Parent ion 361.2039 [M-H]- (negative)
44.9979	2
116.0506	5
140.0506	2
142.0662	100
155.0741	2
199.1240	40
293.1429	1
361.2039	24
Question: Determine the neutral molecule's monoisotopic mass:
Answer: 362.2107
Question: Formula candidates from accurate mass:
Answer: C22H26N4O (+1.4 ppm), C19H27FN4O2 (-1.7 ppm), C18H31FO6 (+2.0 ppm); 19 CHNOPSFCl formulas within 5 ppm
Question: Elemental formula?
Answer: C22H26N4O
Question: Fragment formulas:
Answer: 199.1240 C13H15N2-, 142.0662 C10H8N-, 116.0506 C8H6N-
Question: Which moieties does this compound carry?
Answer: amide, benzene ring, indole, piperidine, pyrazole
Question: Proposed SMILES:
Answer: O=C(c1ccnn1C1CCCC1)N1CCC(c2c[nH]c3ccccc23)CC1
Question: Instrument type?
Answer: Orbitrap ID-X, MSn scans merged into one pseudo-MS2
Question: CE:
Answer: NCE 20/40/60 merged
